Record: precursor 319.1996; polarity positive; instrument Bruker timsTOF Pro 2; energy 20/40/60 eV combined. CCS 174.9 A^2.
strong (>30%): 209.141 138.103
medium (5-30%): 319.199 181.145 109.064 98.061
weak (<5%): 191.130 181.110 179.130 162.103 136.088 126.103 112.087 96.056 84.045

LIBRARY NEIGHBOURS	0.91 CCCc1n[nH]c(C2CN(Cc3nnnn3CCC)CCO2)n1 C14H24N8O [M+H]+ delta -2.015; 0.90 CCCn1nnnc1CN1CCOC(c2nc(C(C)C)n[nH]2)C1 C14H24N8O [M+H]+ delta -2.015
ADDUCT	[M+H]+
CANDIDATE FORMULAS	C16H25F3N2O (+1.3 ppm), C14H22N8O (+2.1 ppm), C19H24F2N2 (+4.9 ppm), C18H26N2O3 (-6.3 ppm); 17 CHNOPSFCl formulas within 10 ppm
FORMULA	C14H22N8O
SMILES	CCCc1n[nH]c(C2CN(Cc3nnnn3C3CC3)CCO2)n1
NAME	4-[(1-cyclopropyl-1H-1,2,3,4-tetrazol-5-yl)methyl]-2-(3-propyl-1H-1,2,4-triazol-5-yl)morpholine
